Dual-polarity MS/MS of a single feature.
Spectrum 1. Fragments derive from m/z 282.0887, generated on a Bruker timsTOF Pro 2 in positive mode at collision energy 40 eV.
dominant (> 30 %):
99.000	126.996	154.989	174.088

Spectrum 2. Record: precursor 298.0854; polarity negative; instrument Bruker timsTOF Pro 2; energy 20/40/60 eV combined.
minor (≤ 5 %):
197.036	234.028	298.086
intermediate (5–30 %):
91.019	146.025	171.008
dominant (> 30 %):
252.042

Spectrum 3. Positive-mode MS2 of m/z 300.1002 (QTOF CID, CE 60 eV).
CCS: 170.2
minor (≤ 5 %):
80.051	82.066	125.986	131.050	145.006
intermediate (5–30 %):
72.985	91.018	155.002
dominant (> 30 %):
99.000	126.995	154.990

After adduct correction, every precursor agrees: 299.0920 from 282.0887 as [M+H-H2O]+; 299.0927 from 298.0854 as [M-H]-; 299.0929 from 300.1002 as [M+H]+.
formula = C14H18ClNO4
fragments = from the [M-H]- precursor, 252.042 C12H11ClNO3-, 146.025 C8H4NO2-, 91.019 C6H3O-
smiles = CCOC1CC(O)(CNC(=O)c2ccc(Cl)c(O)c2)C1
name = 4-chloro-N-[(3-ethoxy-1-hydroxycyclobutyl)methyl]-3-hydroxybenzamide
